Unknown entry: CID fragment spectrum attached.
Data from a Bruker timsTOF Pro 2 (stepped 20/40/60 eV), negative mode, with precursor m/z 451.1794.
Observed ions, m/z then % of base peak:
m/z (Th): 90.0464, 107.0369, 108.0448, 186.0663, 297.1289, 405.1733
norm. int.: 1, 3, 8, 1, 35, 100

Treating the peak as [M+HCOO]- leaves a neutral of 451.1794 - 44.9982 = 406.1812 Da.
formula_candidates=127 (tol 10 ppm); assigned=C23H23FN4O2; error=+1.7 ppm; rdbe=14
Proposed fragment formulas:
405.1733 C23H22FN4O2-, loss of formic acid from the adduct (CH2O2)
108.0448 C6H6NO-, loss of C18H18FN3O3
Q: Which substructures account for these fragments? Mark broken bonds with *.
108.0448 *Oc1ccc(C)nc1
The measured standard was N-[1-(3-fluoropyridin-2-yl)pyrrolidin-3-yl]-3-{[(6-methylpyridin-3-yl)oxy]methyl}benzamide (C23H23FN4O2), SMILES Cc1ccc(OCc2cccc(C(=O)NC3CCN(c4ncccc4F)C3)c2)cn1.
